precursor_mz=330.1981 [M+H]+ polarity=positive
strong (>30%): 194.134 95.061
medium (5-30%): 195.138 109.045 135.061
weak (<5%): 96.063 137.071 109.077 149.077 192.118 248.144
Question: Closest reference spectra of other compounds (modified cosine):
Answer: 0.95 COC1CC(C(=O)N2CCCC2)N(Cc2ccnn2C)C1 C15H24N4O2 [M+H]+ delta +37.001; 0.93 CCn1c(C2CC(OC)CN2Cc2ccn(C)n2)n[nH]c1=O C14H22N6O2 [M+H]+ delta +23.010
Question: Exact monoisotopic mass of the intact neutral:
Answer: 329.1903
Question: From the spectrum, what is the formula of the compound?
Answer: C19H24FN3O
Question: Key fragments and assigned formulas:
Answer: 194.134 C12H17FN+; 109.045 C7H6F+; 95.061 C5H7N2+
Question: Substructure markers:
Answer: 109.045 = fluorobenzyl
Question: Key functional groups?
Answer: amide; benzene ring; piperidine; pyrazole; aryl fluoride
Question: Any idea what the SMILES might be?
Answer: Cn1cc(CCC(=O)N2CCC(Cc3cccc(F)c3)CC2)cn1
Question: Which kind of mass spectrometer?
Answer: Bruker timsTOF Pro 2
Question: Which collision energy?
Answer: 40 eV
Question: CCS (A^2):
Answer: 174.0
